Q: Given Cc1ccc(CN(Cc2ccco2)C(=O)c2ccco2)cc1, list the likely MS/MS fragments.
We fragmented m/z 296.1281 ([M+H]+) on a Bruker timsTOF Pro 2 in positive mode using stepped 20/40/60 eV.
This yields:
77.0395;6 C6H5+
79.0552;6 C6H7+
81.0343;35 C5H5O+
95.0135;13 C5H3O2+
103.0550;6 C8H7+
105.0707;100 C8H9+
124.0403;3 C6H6NO2+
228.1032;8 C14H14NO2+
